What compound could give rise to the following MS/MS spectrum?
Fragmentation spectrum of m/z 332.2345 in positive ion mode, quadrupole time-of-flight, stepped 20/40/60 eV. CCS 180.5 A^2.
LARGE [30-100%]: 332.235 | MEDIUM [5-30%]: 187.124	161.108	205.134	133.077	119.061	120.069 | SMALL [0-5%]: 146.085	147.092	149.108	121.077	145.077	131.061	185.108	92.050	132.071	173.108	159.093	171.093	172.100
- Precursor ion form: [M+H]+
- Formula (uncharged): C19H29N3O2
- Assigned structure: O=C(CNc1ccccc1N1CCC(O)CC1)N1CCCCC1C
